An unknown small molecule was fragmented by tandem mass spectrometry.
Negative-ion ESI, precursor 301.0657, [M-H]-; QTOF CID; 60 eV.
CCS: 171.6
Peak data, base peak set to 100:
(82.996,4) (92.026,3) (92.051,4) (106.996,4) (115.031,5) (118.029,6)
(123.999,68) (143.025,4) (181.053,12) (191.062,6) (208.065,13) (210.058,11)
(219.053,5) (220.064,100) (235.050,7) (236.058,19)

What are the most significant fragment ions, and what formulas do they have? 220.064 C14H8N2O-; 219.053 C14H7N2O-; 143.025 C8H3N2O-; 123.999 C6H4OS-; 118.029 C7H4NO-; 115.031 C7H3N2-; 106.996 C6H3S-; 92.051 C6H6N-. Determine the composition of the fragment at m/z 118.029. C7H4NO-. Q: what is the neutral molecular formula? C15H14N2O3S. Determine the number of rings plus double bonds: 10. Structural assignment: c1cc(S(C)=O)ccc1C(=O)Nc1ccccc1C(N)=O.
